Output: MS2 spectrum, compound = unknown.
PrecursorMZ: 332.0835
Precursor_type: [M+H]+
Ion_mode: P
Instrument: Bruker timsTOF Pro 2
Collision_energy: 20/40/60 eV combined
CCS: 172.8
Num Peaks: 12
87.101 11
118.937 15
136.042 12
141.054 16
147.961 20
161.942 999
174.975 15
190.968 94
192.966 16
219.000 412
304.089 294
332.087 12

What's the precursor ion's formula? C13H19ClN3O3S+
Peak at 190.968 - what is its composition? C5H4ClN2O2S+
Which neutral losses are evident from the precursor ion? CO (carbon monoxide) to 304.089
Empirical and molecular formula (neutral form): C13H18ClN3O3S
Detected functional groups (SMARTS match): amide, lactam, aryl chloride
Molecular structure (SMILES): CC(C)CC1C(=O)NCCCN1C(=O)c1snc(O)c1Cl
